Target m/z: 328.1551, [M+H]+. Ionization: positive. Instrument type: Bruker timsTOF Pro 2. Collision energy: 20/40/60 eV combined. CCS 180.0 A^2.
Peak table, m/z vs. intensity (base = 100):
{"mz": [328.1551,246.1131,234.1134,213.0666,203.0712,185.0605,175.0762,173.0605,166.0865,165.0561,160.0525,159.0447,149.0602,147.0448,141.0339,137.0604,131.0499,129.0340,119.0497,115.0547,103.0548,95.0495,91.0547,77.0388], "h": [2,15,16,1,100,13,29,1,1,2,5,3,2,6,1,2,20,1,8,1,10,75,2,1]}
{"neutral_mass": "327.1471", "precursor_ion": "C19H22NO4+", "fragments": "246.1131 C14H16NO3+, 234.1134 C13H16NO3+, 203.0712 C12H11O3+, 185.0605 C12H9O2+, 175.0762 C11H11O2+, 131.0499 C9H7O+, 103.0548 C8H7+, 95.0495 C6H7O+", "formula": "C19H21NO4", "rdbe": "10", "groups": "amide, benzene ring, furan", "smiles": "Cc1ccc(CN(C)C(=O)C2CC2c2ccc3c(c2)OCCO3)o1"}
